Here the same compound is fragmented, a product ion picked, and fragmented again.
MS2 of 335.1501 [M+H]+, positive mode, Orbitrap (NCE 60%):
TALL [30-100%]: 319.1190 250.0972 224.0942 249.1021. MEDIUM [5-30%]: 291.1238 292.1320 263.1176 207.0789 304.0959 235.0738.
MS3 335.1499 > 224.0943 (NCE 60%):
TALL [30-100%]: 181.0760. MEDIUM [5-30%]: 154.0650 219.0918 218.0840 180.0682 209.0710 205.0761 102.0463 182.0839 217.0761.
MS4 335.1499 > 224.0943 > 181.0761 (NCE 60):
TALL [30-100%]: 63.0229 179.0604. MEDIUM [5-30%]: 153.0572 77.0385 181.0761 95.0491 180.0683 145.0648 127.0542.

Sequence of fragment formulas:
C19H19N4O2+ -(C5H7N2O)-> C14H12N2O+ -(C2H3O)-> C12H9N2+
- Elemental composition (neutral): C19H18N4O2
- Likely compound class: Organoheterocyclic compounds > Benzimidazoles > Phenylbenzimidazoles
- Can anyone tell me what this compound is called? pimobendan
- Structure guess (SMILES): COc1ccc(-c2nc3ccc(C4=NNC(=O)CC4C)cc3[nH]2)cc1
